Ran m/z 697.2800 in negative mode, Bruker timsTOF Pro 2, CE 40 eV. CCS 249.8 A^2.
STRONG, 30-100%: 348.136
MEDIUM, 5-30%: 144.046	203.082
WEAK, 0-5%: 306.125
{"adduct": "[2M-H]-", "formula": "C20H19N3O3", "fragments": "348.136 C20H18N3O3-; 203.082 C11H11N2O2-; 144.046 C9H6NO-", "smiles": "CC(=O)Nc1cccc(C(C)NC(=O)c2cc3ccccc3c(=O)[nH]2)c1"}
